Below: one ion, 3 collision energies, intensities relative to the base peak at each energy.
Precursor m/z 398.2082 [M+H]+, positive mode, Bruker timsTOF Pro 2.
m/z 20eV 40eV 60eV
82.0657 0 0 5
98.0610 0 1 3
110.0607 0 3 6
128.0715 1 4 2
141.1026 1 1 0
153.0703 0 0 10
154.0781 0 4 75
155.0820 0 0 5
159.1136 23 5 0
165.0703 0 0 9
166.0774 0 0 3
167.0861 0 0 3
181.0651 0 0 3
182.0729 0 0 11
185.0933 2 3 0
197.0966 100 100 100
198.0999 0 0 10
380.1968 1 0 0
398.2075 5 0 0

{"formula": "C22H27N3O4", "smiles": "CNC(=O)CC1CN(C(=O)NCc2ccc(-c3cccc(OC)c3)cc2)CC1O"}
